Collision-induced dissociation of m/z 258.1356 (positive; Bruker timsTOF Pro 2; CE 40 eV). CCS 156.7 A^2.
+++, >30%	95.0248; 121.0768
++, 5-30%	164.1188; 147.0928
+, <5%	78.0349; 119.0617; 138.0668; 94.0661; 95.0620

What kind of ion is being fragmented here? [M+H]+. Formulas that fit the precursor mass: C13H15N5O (+2.6 ppm), C11H20N3O2P (-3.9 ppm), C12H19NO5 (+7.8 ppm), C9H21ClFN3O2 (-9.0 ppm); 12 CHNOPSFCl formulas within 10 ppm. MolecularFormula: C13H15N5O. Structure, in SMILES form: O=C(c1cn[nH]c1)N1CCN(c2ccccn2)CC1.
